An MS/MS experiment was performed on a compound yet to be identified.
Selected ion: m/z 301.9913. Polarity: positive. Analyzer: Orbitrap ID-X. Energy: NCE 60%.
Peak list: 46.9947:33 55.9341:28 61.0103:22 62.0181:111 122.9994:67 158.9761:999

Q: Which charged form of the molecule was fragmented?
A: [M+H]+
Q: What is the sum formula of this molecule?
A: C11H9Cl2N3OS
Q: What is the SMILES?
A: Cc1n[nH]c(SCc2ccc(Cl)cc2Cl)nc1=O
